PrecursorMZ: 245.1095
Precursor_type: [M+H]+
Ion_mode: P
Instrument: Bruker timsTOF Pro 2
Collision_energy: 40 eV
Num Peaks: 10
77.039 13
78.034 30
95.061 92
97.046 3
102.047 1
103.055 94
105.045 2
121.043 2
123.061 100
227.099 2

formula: C14H13FN2O
smiles: CC(C(=O)Nc1ccccn1)c1cccc(F)c1
